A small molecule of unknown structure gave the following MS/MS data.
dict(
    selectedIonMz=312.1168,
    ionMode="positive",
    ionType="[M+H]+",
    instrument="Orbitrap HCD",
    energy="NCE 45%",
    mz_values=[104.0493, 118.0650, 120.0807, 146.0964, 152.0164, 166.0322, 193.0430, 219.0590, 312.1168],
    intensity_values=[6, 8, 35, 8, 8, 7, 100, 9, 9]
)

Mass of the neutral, [M+H]+ basis: 312.1168 - 1.0073 = 311.1095 Da
How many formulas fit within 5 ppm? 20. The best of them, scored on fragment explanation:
C9H19ClFN7S 0.0 ppm, 88%
C17H17N3OS +0.9 ppm, 100%
C16H19ClFNO2 +2.2 ppm, 87%
C14H18FN3O2S -2.7 ppm, 100%
Equal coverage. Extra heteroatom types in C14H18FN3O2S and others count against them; C17H17N3OS stands (+0.9 ppm, RDBE 11).
Product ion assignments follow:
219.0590 C11H11N2OS+, loss of C6H7N
193.0430 C9H9N2OS+, loss of C8H9N
152.0164 C7H6NOS+, loss of C10H12N2
146.0964 C10H12N+, loss of C7H6N2OS
120.0807 C8H10N+, loss of C9H8N2OS
118.0650 C8H8N+, loss of C9H10N2OS
104.0493 C7H6N+, loss of C10H12N2OS
The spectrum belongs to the C17H17N3OS compound Oc1ccc2nc(N3CCN(c4ccccc4)CC3)sc2c1.
